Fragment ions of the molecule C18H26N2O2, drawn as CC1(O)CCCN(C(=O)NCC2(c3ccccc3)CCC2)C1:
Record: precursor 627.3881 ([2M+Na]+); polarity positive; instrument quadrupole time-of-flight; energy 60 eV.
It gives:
S (above 30% of base peak): [325.1888]
M (5-30%): [98.0965]
W (below 5%): [285.1978	138.0893]
Ion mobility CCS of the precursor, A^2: 245.4
